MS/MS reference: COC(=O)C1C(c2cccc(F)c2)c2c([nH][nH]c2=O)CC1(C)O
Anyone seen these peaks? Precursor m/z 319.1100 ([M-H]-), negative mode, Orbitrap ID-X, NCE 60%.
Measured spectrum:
{"mz": [41.998, 54.034, 97.040, 139.050],
 "intensity": [13, 3, 100, 20],
 "label": ["CNO-", "", "", ""]}
